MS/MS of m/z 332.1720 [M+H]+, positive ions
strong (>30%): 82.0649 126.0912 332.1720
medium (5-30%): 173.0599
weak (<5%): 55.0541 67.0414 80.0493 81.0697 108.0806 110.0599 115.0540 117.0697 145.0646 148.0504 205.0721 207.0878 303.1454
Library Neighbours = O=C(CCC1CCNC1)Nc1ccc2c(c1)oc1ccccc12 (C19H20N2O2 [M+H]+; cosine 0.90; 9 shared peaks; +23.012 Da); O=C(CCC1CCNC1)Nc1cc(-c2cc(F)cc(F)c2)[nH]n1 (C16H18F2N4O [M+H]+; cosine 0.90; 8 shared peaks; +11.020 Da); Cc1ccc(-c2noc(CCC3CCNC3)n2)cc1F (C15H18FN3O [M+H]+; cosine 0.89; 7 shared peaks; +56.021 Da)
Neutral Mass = 331.1644
Formula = C16H21N5O3
Groups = amide; secondary amine; pyridine; pyrrolidine; pyrimidine
Smiles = Cn1c(=O)c2cc(NC(=O)CCC3CCNC3)cnc2n(C)c1=O
Instrument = Orbitrap ID-X
Collision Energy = NCE 20/30/60 merged
